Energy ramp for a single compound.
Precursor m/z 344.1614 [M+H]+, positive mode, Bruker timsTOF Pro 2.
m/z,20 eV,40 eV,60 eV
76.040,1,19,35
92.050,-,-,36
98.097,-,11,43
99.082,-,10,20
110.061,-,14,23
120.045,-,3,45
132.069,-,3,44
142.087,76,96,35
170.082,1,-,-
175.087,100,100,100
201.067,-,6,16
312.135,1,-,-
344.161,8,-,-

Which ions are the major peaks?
201.067 C11H9N2O2+, 175.087 C10H11N2O+, 142.087 C7H12NO2+, 132.069 C8H8N2+, 120.045 C7H6NO+, 110.061 C6H8NO+, 99.082 C6H11O+, 98.097 C6H12N+
Molecular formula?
C18H21N3O4
Molecular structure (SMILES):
COC(=O)NC1(C(=O)Nc2cccc(-c3ncc(C)o3)c2)CCCC1
